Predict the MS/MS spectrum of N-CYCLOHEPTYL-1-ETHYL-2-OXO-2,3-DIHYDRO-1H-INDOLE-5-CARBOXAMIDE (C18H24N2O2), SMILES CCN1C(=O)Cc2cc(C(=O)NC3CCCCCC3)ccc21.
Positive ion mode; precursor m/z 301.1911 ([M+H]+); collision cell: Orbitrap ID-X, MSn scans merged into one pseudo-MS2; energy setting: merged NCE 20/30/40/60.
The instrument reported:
55.0541   0.25 <C4H7+>, 104.0493   0.26 <C7H6N+>, 117.0571   0.26 <C8H7N+>, 160.0392   0.23 <C9H6NO2+>, 162.0912   0.23 <C10H12NO+>, 188.0705   1.00 <C11H10NO2+>, 205.0971   0.61 <C11H13N2O2+>, 301.1914   1.00 <C18H25N2O2+>
